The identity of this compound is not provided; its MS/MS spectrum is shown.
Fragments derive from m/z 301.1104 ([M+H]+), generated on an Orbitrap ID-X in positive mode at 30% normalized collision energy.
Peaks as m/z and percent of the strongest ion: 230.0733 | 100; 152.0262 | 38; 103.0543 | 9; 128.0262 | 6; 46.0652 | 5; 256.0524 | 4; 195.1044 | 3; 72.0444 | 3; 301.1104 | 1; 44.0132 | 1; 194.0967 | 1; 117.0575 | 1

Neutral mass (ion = [M+H]+): 301.1104 - 1.0073 = 300.1031 Da.
Of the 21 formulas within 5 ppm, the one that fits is C17H17ClN2O (+0.6 ppm, RDBE 10).
Fragment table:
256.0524 C15H11ClNO+, loss of dimethylamine or ethylamine (C2H7N)
230.0733 C14H13ClN+, loss of C3H5NO
152.0262 C8H7ClN+, loss of C9H11NO
128.0262 C6H7ClN+, loss of C11H11NO
103.0543 C8H7+, loss of C9H11ClN2O
46.0652 C2H8N+, loss of C15H10ClNO
The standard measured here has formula C17H17ClN2O and structure CCN=C1Nc2ccc(Cl)cc2C(C)(c2ccccc2)O1.
Structural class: Organoheterocyclic compounds > Benzoxazines
